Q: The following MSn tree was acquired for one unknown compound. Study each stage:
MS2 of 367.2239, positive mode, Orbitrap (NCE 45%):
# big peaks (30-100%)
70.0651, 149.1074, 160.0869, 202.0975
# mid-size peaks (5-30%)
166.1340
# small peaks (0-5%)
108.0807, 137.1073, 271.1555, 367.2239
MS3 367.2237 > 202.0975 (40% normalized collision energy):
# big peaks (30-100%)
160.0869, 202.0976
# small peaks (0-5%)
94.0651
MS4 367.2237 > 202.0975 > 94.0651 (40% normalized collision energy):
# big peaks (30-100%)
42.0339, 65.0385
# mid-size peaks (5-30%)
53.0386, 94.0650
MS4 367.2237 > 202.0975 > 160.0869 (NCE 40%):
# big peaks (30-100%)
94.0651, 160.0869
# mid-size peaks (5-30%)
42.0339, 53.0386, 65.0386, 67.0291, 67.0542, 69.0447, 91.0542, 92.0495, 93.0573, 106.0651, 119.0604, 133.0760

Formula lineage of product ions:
C20H27N6O+ -(C9H15N3)-> C11H12N3O+ -(C5H4N2O)-> C6H8N+
C20H27N6O+ -(C9H15N3)-> C11H12N3O+ -(C2H2O)-> C9H10N3+
adduct	[M+H]+
formula	C20H26N6O
smiles	Cc1nc2ccnn2c(C)c1CCC(=O)N1CCCC1c1c(C)n[nH]c1C
